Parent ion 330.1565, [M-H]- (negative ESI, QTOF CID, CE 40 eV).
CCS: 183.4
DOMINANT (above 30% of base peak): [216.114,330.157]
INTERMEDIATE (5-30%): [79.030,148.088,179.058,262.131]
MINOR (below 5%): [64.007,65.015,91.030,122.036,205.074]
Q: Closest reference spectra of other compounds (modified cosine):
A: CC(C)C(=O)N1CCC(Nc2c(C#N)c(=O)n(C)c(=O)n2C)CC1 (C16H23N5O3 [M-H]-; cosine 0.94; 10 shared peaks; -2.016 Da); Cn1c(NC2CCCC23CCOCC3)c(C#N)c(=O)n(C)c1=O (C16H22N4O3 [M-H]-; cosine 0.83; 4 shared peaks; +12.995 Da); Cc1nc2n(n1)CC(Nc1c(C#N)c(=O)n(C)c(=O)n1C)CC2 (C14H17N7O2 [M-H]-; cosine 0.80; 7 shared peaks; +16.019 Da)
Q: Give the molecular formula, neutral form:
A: C16H21N5O3
Q: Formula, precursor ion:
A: C16H20N5O3-
Q: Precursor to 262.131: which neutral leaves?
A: C4H4O
Q: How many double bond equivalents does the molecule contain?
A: 9
Q: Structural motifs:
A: amide, nitrile, piperidine, pyrimidine
Q: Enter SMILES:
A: Cn1c(NC2CCN(C(=O)C3CC3)CC2)c(C#N)c(=O)n(C)c1=O
